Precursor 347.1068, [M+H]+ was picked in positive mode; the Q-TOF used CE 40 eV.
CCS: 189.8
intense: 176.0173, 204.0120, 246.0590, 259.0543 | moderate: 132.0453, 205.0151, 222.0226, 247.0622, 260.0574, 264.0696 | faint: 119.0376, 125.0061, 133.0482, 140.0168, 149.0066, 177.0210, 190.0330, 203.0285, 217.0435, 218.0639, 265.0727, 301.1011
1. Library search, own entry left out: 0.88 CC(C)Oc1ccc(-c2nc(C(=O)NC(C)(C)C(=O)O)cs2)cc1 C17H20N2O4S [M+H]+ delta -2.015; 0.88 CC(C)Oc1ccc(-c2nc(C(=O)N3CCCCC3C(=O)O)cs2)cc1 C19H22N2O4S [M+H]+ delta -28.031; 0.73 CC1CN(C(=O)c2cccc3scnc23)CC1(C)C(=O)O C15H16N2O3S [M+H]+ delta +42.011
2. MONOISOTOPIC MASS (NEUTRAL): 346.0987
3. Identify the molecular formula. C17H18N2O4S
4. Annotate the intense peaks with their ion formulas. 259.0543 C13H11N2O2S+, 246.0590 C13H12NO2S+, 218.0639 C12H12NOS+, 204.0120 C10H6NO2S+, 176.0173 C9H6NOS+
5. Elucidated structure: CC(C)Oc1ccc(-c2nc(C(=O)NC3(C(=O)O)CC3)cs2)cc1
